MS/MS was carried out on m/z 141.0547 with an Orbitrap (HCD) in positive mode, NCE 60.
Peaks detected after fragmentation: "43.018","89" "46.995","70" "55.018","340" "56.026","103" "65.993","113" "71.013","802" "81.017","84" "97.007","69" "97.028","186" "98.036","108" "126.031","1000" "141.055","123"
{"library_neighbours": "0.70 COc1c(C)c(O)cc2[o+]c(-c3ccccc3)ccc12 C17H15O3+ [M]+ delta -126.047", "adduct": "[M+H]+", "neutral_mass": "140.0473", "candidate_formulas": "C7H8O3 (+0.6 ppm), C5H10F2S (+2.1 ppm)", "formula": "C7H8O3", "fragments": "126.031 C6H6O3+, 98.036 C5H6O2+, 97.028 C5H5O2+"}
